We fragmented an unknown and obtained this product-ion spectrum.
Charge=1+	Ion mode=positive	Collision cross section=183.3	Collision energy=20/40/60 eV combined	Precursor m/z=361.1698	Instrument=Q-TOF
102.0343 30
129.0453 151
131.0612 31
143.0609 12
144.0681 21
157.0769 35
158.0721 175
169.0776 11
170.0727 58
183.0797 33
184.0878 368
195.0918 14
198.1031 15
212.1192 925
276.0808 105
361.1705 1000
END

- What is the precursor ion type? [M+H]+
- Main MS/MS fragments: 276.0808 C13H14N3O2S+, 212.1192 C13H14N3+, 184.0878 C11H10N3+, 170.0727 C10H8N3+, 158.0721 C9H8N3+, 157.0769 C10H9N2+, 131.0612 C8H7N2+, 129.0453 C8H5N2+
- How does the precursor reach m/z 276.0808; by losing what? C5H11N
- Which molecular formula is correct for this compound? C18H24N4O2S
- How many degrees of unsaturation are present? 9
- Functional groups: aniline nitrogen; sulfonamide; benzene ring; piperidine
- Compound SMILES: O=S(=O)(NC1CCCC1)C1CCCN(c2cnc3ccccc3n2)C1
